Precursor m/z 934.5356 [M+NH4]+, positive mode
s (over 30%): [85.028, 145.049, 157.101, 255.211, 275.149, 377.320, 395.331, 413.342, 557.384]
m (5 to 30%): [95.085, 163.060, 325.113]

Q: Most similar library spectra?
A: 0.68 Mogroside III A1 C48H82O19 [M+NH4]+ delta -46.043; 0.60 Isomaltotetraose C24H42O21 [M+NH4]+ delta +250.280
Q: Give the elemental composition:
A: C46H76O18
Q: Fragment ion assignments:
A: 557.384 C34H53O6+, 325.113 C12H21O10+, 275.149 C13H23O6+, 163.060 C6H11O5+, 145.049 C6H9O4+, 85.028 C4H5O2+
Q: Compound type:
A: Lipids and lipid-like molecules > Steroids and steroid derivatives > Steroidal glycosides
Q: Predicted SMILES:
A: CC(C)=C(C)CC(OC1OC(CO)C(O)C(O)C1O)C(C)C1CCC2C3CC=C4CC(OC5OC(COC6OC(CO)C(O)C(O)C6O)C(O)C(O)C5O)CC(O)C4(C)C3CCC12C
Q: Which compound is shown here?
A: challenge-130
Q: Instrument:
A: Orbitrap ID-X, MSn scans merged into one pseudo-MS2
Q: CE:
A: merged NCE 15/20/40/60
